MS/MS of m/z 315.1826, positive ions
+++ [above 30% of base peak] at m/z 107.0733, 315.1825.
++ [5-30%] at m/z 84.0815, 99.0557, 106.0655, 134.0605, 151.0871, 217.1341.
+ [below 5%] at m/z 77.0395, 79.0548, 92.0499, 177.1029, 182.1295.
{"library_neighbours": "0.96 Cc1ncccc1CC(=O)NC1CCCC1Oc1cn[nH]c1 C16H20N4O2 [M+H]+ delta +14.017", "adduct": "[M+H]+", "neutral_mass": "314.1743", "formula": "C17H22N4O2", "precursor_ion": "C17H23N4O2+", "smiles": "Cc1ncccc1CC(=O)NC1CCCC1Oc1cnn(C)c1", "name": "N-[(1S,2R)-2-[(1-methyl-1H-pyrazol-4-yl)oxy]cyclopentyl]-2-(2-methylpyridin-3-yl)acetamide", "instrument": "Bruker timsTOF Pro 2", "collision_energy": "20/40/60 eV combined", "ccs": "173.9"}
